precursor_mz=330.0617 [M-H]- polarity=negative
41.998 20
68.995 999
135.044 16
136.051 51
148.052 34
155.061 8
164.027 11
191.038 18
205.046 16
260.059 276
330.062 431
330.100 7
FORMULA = C14H13ClF3N3O
FRAGMENTS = 260.059 C13H11ClN3O-; 136.051 C6H6N3O-; 68.995 CF3-
NAME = N-[1-(2-chlorobenzyl)-3,5-dimethyl-1H-pyrazol-4-yl]-2,2,2-trifluoroacetamide
SMILES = Cc1c(NC(=O)C(F)(F)F)c(C)nn1Cc1ccccc1Cl
INSTRUMENT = Orbitrap ID-X, MSn scans merged into one pseudo-MS2
COLLISION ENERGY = stepped or merged NCE 20/30/40/60
